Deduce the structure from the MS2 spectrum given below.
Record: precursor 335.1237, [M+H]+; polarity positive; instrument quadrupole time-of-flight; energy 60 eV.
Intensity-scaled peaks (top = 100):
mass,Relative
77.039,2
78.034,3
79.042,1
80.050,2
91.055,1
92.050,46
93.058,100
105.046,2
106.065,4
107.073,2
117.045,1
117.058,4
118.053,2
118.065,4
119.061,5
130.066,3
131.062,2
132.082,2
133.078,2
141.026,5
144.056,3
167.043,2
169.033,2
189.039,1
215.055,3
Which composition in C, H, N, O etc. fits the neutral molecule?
C15H13F3N6
Inferred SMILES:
FC(F)(F)c1nnc2ccc(N(Cc3cccnc3)C3CC3)nn12
